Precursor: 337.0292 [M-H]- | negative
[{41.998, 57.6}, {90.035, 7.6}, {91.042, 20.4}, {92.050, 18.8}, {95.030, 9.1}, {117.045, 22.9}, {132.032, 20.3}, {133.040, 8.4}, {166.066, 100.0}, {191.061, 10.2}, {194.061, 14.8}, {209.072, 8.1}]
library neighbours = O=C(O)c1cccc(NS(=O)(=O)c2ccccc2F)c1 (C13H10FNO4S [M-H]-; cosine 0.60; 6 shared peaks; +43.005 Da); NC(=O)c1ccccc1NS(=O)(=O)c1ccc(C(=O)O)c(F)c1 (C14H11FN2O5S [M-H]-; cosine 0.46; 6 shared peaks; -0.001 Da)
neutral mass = 338.0373
formula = C14H11FN2O5S
fragments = 117.045 C7H5N2-; 95.030 C6H4F-; 92.050 C6H6N-; 91.042 C6H5N-; 41.998 CNO-
diagnostic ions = 41.998 = cyanate
smiles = c1cccc(C(N)=O)c1NS(=O)(=O)c1ccc(C(=O)O)cc1F
instrument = Orbitrap ID-X
collision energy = NCE 60%
